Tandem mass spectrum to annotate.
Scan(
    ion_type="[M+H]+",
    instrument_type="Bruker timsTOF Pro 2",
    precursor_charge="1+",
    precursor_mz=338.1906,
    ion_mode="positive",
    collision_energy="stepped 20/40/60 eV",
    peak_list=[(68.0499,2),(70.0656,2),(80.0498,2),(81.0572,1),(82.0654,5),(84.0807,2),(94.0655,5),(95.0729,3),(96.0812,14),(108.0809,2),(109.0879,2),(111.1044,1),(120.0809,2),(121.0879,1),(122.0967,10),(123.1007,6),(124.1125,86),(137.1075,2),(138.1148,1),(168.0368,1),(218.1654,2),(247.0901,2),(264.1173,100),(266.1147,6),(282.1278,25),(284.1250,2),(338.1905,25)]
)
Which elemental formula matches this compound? C17H27N3O2S
Resolved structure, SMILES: C=CCN1CCC(Nc2ccc(S(=O)(=O)C(C)(C)C)nc2)CC1
Proper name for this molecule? 6-(2-methylpropane-2-sulfonyl)-N-[1-(prop-2-en-1-yl)piperidin-4-yl]pyridin-3-amine
